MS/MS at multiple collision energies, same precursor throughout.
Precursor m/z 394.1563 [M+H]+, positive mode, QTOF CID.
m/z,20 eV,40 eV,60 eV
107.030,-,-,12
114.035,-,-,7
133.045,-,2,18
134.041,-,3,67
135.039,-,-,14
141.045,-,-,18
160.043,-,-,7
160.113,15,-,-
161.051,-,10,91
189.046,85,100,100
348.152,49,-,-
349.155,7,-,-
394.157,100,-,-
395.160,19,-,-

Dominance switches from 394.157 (C22H21FN3O3+) to 189.046 (C10H6FN2O+) across the collision energy range.
1. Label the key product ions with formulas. 348.152 C21H19FN3O+, 189.046 C10H6FN2O+, 161.051 C9H6FN2+, 134.041 C8H5FN+, 107.030 C7H4F+
2. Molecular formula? C22H20FN3O3
3. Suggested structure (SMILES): O=C(c1ccc(-n2cccn2)c(F)c1)N1CCC(C(=O)O)(c2ccccc2)CC1
